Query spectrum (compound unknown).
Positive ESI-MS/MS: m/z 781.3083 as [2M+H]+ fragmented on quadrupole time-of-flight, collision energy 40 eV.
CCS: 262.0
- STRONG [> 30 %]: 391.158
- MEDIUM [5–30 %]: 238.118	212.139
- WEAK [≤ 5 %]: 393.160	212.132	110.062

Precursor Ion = C38H41F4N8O6+
Formula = C19H20F2N4O3
Groups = amide; secondary amine; carbamate; benzene ring; indole; piperidine; pyrrolidine
Smiles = O=C(c1cc2c(F)c(F)ccc2[nH]1)N1CCC(N2C(=O)OC3CNCC32)CC1
